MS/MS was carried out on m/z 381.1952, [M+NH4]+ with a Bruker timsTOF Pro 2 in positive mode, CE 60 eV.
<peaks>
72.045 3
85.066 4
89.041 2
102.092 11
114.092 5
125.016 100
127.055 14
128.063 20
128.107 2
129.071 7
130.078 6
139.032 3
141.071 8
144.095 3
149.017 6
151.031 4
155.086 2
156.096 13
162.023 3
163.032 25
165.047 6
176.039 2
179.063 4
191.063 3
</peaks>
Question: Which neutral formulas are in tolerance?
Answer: C18H25N3O3S (-0.8 ppm), C18H23ClFN5 (-3.4 ppm), C12H25ClF3N5O2 (-9.7 ppm); 63 CHNOPSFCl formulas within 10 ppm
Question: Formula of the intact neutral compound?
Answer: C18H25N3O3S
Question: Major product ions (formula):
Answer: 144.095 C11H12+; 141.071 C11H9+; 130.078 C10H10+; 129.071 C10H9+; 125.016 C5H5N2S+
Question: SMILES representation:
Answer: COc1cc(C(C)NC(=O)N(C)Cc2cscn2)ccc1OC(C)C
